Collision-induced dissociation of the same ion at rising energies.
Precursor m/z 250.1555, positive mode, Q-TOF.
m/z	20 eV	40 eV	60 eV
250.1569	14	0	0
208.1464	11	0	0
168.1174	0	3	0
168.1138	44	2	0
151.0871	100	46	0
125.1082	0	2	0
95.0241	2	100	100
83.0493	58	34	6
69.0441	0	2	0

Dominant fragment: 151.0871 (C8H11N2O+) at low energy, 95.0241 (C4H3N2O+) at high energy.
Which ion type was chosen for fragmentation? [M+H-NH3]+
Assign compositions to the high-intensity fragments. 208.1464 C11H18N3O+; 168.1138 C8H14N3O+; 151.0871 C8H11N2O+; 95.0241 C4H3N2O+; 83.0493 C5H7O+
Which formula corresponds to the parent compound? C13H22N4O2
Translate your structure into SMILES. N(C(=O)c1cnn(CC(C)C)c1)C(C)(C)CC(N)=O
Putative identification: 3-methyl-3-{[1-(2-methylpropyl)-1H-pyrazol-4-yl]formamido}butanamide
